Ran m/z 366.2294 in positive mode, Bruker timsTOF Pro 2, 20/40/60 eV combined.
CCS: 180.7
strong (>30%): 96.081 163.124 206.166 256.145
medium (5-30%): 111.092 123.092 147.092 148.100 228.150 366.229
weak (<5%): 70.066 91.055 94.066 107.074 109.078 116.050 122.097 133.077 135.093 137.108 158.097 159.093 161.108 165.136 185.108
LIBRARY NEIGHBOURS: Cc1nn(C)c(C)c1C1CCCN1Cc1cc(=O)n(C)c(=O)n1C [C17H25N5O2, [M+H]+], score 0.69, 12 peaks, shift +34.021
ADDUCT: [M+H]+
FORMULA: C21H27N5O
SMILES: Cc1ccccc1-c1noc(C(C)N2CCCC2c2c(C)nn(C)c2C)n1
